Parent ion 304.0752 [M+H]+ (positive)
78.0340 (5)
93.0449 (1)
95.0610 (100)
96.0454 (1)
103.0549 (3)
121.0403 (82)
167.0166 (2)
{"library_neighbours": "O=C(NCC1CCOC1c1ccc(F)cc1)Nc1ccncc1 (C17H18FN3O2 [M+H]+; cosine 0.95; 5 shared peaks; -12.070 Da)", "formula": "C14H13N3O3S", "fragments": "121.0403 C6H5N2O+, 95.0610 C5H7N2+, 78.0340 C5H4N+", "smiles": "O=C(Nc1ccncc1)NC1CS(=O)(=O)c2ccccc21", "name": "3-(1,1-dioxo-2,3-dihydro-1lambda6-benzothiophen-3-yl)-1-(pyridin-4-yl)urea", "instrument": "Bruker timsTOF Pro 2", "collision_energy": "40 eV", "ccs": "168.2"}
